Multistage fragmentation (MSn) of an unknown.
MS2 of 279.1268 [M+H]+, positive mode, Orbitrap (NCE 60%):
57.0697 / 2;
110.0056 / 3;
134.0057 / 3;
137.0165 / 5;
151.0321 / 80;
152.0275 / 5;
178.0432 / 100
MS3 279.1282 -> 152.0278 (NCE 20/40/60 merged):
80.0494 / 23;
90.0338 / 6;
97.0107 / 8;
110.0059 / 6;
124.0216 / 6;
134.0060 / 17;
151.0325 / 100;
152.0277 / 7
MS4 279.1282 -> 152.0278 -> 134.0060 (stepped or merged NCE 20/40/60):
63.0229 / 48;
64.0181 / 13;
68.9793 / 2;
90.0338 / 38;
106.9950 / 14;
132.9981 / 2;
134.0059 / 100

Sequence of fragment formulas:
C13H19N4OS+ -(C7H13NO)-> C6H6N3S+
Formula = C13H18N4OS
Smiles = CC(Nc1ncnc2ccsc12)C(=O)NC(C)(C)C
